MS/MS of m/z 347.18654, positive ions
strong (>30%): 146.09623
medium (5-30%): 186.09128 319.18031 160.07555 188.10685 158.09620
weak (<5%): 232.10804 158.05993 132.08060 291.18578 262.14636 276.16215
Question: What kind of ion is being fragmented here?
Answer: [M+H]+
Question: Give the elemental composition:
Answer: C21H22N4O
Question: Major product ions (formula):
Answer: 160.07555 C10H10NO+, 158.05993 C10H8NO+, 132.08060 C9H10N+
Question: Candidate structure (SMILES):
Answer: c1cc(-n2nnc(C(=O)N3CCCc4ccccc43)c2C)ccc1CC
Question: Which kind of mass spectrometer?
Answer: Orbitrap ID-X
Question: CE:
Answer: NCE 30
